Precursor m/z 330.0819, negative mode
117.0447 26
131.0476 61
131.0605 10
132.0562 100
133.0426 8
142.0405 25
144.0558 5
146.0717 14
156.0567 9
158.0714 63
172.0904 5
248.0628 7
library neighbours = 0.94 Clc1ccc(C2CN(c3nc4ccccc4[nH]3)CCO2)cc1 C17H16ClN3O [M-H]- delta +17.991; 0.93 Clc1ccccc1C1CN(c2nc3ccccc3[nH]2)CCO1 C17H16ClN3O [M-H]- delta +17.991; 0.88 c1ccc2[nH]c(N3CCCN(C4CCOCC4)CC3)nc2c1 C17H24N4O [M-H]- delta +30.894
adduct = [M-H]-
formula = C17H15ClFN3O
fragments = 158.0714 C9H8N3-; 132.0562 C7H6N3-; 117.0447 C7H5N2-
smiles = Fc1ccc(C2CN(c3nc4ccccc4[nH]3)CCO2)cc1Cl
instrument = Bruker timsTOF Pro 2
collision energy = 60 eV
ccs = 251.5
